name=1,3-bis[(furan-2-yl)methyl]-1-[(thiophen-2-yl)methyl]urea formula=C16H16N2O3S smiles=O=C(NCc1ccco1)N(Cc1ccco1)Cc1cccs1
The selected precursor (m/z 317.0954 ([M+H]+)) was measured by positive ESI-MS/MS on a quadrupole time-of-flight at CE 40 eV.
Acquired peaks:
81.0335; 76 [C5H5O+] / 97.0108; 100 [C5H5S+] / 99.0063; 6
CCS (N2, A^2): 167.2
